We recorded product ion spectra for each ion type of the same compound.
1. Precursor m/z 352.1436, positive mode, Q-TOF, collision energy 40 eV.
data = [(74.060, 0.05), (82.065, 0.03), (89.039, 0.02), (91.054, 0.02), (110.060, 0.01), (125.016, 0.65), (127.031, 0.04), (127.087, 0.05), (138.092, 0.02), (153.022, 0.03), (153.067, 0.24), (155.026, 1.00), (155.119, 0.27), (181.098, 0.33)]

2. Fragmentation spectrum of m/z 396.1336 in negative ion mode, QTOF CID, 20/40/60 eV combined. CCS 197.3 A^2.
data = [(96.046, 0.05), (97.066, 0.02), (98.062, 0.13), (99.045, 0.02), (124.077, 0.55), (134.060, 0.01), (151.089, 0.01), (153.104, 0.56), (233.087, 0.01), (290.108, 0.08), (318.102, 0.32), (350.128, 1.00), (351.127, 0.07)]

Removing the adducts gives 351.1363 from 352.1436 as [M+H]+; 351.1354 from 396.1336 as [M+HCOO]-.
Assigned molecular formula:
C17H22ClN3O3
Assign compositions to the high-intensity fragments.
from the [M+H]+ precursor, 181.098 C9H13N2O2+, 155.119 C8H15N2O+, 155.026 C8H8ClO+, 153.067 C7H9N2O2+, 125.016 C7H6Cl+
Proposed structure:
COc1cc(Cl)ccc1CNC(=O)N1CC(NC(=O)C2CCC2)C1
What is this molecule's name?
N-[(4-chloro-2-methoxyphenyl)methyl]-3-cyclobutaneamidoazetidine-1-carboxamide
